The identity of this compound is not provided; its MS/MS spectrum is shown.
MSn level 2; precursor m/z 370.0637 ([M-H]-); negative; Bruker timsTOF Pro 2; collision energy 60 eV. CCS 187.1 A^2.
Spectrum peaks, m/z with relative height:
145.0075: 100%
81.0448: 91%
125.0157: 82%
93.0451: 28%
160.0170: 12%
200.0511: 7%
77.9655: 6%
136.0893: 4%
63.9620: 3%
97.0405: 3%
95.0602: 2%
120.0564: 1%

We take [M-H]-, so the intact neutral weighs 370.0637 + 1.0073 = 371.0710 Da.
Mass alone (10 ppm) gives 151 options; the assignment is C15H18ClN3O4S, error +0.9 ppm, RDBE 8.
Assigned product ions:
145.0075 C4H5N2O2S-, loss of C11H12ClNO2
125.0157 C7H6Cl-, loss of C8H11N3O4S
93.0451 C5H5N2-, loss of C10H12ClNO4S
81.0448 C4H5N2-, loss of C11H12ClNO4S
77.9655 NO2S-, loss of C15H17ClN2O2
Cleavage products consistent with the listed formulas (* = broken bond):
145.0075 *c1cnn(C)c1S(*)(=O)=O
125.0157 *Cc1ccccc1Cl
81.0448 *c1cnn(C)c1*
77.9655 *NS(*)(=O)=O
Formula C15H18ClN3O4S - structure Cn1ncc(C(=O)O)c1S(=O)(=O)NC(C)(C)Cc1ccccc1Cl.
